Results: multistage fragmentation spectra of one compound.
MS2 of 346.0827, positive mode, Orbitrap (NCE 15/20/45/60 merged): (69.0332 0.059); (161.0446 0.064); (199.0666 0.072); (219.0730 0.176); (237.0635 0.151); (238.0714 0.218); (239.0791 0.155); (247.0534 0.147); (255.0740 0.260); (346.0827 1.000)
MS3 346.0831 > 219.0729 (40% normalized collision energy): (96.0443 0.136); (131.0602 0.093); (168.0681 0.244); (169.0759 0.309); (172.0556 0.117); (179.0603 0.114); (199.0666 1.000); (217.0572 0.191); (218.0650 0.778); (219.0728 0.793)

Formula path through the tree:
C14H15F3N3O2S+ -(C2H6FNO2S)-> C12H9F2N2+
Identify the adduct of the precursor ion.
[M+H]+
Give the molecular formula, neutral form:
C14H14F3N3O2S
Tentative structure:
CN(C)S(=O)(=O)c1ccc(Nc2cccc(C(F)(F)F)c2)nc1
